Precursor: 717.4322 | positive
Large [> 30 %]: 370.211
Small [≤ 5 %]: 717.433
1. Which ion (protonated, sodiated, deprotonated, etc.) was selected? [2M+Na]+
2. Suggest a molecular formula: C19H29N3O3
3. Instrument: Bruker timsTOF Pro 2
4. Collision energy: 20/40/60 eV combined
5. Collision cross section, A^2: 264.2
